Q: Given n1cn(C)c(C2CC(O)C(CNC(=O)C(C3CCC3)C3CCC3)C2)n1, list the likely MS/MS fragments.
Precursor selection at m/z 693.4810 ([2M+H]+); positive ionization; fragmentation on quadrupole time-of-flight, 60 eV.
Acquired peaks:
197.140 <100>(C9H17N4O+)  179.130 <60>(C9H15N4+)  347.245 <54>(C19H31N4O2+)  329.236 <21>(C19H29N4O+)  180.114 <17>(C9H14N3O+)  162.104 <15>(C9H12N3+)  81.069 <2>(C6H9+)
Collision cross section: 266.6
